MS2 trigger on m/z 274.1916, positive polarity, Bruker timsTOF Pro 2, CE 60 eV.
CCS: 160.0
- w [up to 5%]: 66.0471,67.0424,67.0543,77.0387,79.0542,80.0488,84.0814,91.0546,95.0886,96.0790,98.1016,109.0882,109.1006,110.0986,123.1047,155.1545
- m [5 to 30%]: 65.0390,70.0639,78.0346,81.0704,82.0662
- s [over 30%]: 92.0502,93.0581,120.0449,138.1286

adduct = [M+H]+
candidate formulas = C16H23N3O (+0.8 ppm), C14H28NO2P (-5.3 ppm), C11H23F4N3 (+5.5 ppm), C15H28ClNO (-5.9 ppm); 6 CHNOPSFCl formulas within 10 ppm
formula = C16H23N3O
fragments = 120.0449 C7H6NO+; 93.0581 C6H7N+; 92.0502 C6H6N+
smiles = C1CC(C2CCNC2)CCN1C(=O)Cc1cccnc1
